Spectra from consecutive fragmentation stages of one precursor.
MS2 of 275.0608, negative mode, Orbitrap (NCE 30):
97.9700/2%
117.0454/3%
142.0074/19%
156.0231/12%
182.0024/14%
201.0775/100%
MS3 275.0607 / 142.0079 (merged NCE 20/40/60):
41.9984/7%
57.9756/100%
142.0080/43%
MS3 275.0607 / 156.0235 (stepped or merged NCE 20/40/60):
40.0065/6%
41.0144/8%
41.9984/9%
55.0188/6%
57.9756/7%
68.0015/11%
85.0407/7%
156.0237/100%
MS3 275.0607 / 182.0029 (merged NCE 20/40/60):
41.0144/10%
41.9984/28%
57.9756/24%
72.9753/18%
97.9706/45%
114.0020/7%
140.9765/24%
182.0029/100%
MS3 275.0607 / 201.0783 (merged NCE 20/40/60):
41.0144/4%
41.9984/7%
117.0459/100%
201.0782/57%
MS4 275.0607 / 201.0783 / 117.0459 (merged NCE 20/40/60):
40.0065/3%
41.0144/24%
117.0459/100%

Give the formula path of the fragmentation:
C12H11N4O2S-, minus C8H7NO gives C4H4N3OS-
C12H11N4O2S-, minus C7H5NO gives C5H6N3OS-
C12H11N4O2S-, minus C6H7N gives C6H4N3O2S-
State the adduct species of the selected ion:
[M-H]-
Deduce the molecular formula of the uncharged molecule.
C12H12N4O2S
Proposed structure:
Cc1n[nH]c(SCC(=O)Nc2ccccc2)nc1=O
Identified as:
2-[(5-hydroxy-6-methyl-1,2,4-triazin-3-yl)sulfanyl]-N-phenylacetamide
